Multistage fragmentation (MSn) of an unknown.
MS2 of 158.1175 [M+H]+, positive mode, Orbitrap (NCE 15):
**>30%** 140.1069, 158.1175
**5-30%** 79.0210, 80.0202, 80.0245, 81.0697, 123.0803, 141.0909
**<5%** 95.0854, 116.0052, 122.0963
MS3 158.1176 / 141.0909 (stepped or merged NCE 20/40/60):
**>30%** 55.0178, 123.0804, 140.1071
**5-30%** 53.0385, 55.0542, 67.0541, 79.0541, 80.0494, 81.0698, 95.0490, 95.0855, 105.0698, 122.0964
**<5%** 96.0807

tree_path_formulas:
C8H16NO2+, minus H3N gives C8H13O2+
Identify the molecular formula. C8H15NO2
Annotation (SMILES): NCC1(CC(=O)O)CCCC1
Name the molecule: Gababutin
